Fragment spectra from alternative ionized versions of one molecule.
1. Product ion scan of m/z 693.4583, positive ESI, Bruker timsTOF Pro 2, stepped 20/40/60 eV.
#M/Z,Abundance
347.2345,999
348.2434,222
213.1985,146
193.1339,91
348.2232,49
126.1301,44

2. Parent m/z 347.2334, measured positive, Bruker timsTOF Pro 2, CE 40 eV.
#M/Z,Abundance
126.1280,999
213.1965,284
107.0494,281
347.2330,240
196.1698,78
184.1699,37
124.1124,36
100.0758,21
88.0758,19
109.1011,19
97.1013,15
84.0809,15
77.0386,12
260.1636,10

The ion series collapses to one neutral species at 346.2255 from 693.4583 as [2M+H]+, 346.2261 from 347.2334 as [M+H]+.
1. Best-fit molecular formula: C20H30N2O3
2. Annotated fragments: from the [2M+H]+ precursor, 347.2345 C20H31N2O3+, 193.1339 C11H17N2O+
3. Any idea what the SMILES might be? O=C(Cc1cccc(O)c1)N1CCC(CCCN2CCOCC2)CC1
